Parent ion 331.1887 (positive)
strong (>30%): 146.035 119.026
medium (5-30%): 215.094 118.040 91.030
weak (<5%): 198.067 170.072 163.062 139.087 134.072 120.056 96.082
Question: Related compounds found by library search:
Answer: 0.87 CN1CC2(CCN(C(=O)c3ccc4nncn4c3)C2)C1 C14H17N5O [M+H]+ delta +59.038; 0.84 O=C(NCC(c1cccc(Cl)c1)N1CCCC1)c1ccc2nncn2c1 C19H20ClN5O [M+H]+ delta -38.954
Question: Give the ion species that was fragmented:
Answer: [M+H]+
Question: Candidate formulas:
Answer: C13H23FN6O3 (-0.4 ppm), C16H22N6O2 (+3.0 ppm), C21H24F2O (+5.8 ppm); 36 CHNOPSFCl formulas within 10 ppm
Question: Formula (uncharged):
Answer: C16H22N6O2
Question: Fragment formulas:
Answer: 215.094 C11H11N4O+, 146.035 C7H4N3O+, 118.040 C6H4N3+
Question: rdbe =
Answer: 9
Question: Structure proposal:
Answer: CN(C)C(=O)CN1CCC(NC(=O)c2ccc3nncn3c2)CC1
Question: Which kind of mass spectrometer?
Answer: Bruker timsTOF Pro 2
Question: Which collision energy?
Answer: 60 eV
Question: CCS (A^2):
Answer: 189.6
